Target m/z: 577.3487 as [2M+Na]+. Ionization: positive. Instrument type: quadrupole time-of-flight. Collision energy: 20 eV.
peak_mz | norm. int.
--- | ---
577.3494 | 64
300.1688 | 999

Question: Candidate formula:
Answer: C15H23N3O2
Question: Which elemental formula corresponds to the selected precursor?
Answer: C30H46N6NaO4+
Question: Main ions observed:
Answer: 300.1688 C15H23N3NaO2+
